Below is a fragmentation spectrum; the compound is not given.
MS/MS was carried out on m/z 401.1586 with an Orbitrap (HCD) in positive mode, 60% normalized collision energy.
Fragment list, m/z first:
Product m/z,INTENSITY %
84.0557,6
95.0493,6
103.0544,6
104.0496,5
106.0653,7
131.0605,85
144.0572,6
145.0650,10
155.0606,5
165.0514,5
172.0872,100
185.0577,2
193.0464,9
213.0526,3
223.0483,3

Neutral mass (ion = [M+H]+): 401.1586 - 1.0073 = 400.1513 Da.
74 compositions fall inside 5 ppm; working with C21H19F3N4O (+0.6 ppm; RDBE 13).
Observed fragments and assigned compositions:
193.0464 C11H7F2O+, loss of C10H13FN4
172.0872 C10H10N3+, loss of C11H10F3NO
165.0514 C10H7F2+, loss of C11H13FN4O
145.0650 C10H9O+, loss of C11H11F3N4
106.0653 C7H8N+, loss of C14H12F3N3O
103.0544 C8H7+, loss of C13H13F3N4O
84.0557 C3H6N3+, loss of C18H14F3NO
Fragments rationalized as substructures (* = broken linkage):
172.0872 *C(c1ccccc1)c1n[nH]c(C)n1
145.0650 *C(=O)C1CC1c1ccc(*)cc1
106.0653 *NC(*)c1ccccc1
84.0557 *c1n[nH]c(C)n1
Pretty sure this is c1(C)nc(C(NC(=O)C2CC2c2ccc(C(F)(F)F)cc2)c2ccccc2)n[nH]1 - formula checks out as C21H19F3N4O.
Stereochemistry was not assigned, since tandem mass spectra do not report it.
